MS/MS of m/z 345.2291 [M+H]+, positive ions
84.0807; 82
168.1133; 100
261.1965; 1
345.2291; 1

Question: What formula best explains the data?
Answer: C19H28N4O2
Question: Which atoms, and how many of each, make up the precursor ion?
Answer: C19H29N4O2+
Question: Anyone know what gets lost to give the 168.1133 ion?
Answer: C11H15NO
Question: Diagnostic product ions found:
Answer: 84.0807 = tetrahydropyridinium (piperidine type)
Question: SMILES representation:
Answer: N(C(=O)N1CCCCC1c1nc(C)no1)C1CC2CC1C1CCCC21
Question: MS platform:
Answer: Orbitrap ID-X
Question: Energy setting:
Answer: NCE 15
